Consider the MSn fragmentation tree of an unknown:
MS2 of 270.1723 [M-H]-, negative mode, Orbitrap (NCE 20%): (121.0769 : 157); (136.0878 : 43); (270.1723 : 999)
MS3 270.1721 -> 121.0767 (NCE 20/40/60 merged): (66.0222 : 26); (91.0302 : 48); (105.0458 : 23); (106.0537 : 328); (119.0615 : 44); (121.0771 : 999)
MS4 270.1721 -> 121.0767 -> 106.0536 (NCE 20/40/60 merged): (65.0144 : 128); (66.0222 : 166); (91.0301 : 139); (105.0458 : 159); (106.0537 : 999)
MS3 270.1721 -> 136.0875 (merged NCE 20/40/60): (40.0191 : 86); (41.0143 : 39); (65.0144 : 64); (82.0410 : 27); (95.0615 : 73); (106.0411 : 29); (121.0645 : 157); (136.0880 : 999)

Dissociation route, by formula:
C15H20N5- -(C8H11N3)-> C7H9N2- -(CH3)-> C6H6N2-
C15H20N5- -(C8H10N2)-> C7H10N3-
Q: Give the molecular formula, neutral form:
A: C15H21N5
Q: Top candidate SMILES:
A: CCc1cc(N2CCC(c3ncc[nH]3)CC2)nc(C)n1
